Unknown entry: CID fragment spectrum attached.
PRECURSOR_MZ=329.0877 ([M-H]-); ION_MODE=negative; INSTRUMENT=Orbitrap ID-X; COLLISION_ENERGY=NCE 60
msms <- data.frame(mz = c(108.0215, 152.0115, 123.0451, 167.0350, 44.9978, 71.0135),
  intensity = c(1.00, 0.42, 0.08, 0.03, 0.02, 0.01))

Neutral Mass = 330.0951
Precursor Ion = C14H17O9-
Fragments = 152.0115 C7H4O4-; 123.0451 C7H7O2-; 108.0215 C6H4O2-
Formula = C14H18O9
Rdbe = 6
Class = Hydrolyzable tannins
Np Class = Shikimates and Phenylpropanoids / Phenolic acids (C6-C1) / Simple phenolic acids
Groups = carboxylic acid, alcohol, methoxy, glycoside, benzene ring
Name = VANILLIC ACID 4-BETA-D-GLUCOSIDE
Smiles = COc1cc(C(=O)O)ccc1OC1OC(CO)C(O)C(O)C1O
Reported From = Picea glauca, Picea abies, Larix kaempferi and others
